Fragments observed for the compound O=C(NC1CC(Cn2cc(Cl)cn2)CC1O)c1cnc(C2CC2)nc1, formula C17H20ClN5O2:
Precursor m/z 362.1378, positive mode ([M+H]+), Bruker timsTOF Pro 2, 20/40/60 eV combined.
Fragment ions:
344.128|100 (C17H19ClN5O+); 119.061|92 (C7H7N2+); 147.056|86 (C8H7N2O+); 79.055|59 (C6H7+); 362.139|50 (C17H21ClN5O2+); 181.053|36 (C9H10ClN2+); 77.039|34 (C6H5+); 92.050|24 (C6H6N+); 103.006|20 (C3H4ClN2+); 175.087|16 (C10H11N2O+); 164.082|16 (C8H10N3O+); 277.086|15; 93.046|9 (C5H5N2+); 260.140|8 (C14H18N3O2+); 118.053|8 (C7H6N2+)
Ion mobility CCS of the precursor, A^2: 192.7
